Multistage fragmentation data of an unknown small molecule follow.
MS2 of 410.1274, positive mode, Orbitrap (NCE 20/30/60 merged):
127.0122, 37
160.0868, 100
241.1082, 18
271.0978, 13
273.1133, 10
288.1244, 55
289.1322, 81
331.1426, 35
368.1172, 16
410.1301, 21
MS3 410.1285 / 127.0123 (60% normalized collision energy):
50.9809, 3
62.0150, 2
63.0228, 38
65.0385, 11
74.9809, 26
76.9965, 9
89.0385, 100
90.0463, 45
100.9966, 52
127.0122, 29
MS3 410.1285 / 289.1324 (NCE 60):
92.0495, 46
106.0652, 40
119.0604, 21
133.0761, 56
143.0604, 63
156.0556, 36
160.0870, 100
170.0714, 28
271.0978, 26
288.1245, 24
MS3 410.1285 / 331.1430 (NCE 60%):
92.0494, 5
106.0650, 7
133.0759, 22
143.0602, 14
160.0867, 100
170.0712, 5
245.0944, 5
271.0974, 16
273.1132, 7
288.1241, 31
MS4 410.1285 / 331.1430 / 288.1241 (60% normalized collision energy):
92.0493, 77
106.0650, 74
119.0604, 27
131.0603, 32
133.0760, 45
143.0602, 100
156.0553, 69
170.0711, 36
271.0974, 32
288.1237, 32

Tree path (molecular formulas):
C20H20N5O3S+, minus CH3O2S gives C19H17N5O+, minus C2H3O gives C17H14N5+
Adduct: [M+H]+
Formula: C20H19N5O3S
Smiles: CC(=O)N1N=C(c2ccccc2NS(C)(=O)=O)CC1c1cccc2nccnc12
